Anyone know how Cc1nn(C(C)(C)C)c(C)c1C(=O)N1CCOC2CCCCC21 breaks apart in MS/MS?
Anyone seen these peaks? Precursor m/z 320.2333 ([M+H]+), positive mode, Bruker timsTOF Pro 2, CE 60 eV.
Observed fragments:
>30%: 123.056 [C6H7N2O+]
5-30%: 79.054 [C6H7+]; 81.070 [C6H9+]; 95.061 [C5H7N2+]; 96.045 [C5H6NO+]; 142.123 [C8H16NO+]
<5%: 70.029 [C3H4NO+]; 82.029 [C4H4NO+]
CCS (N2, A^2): 182.1
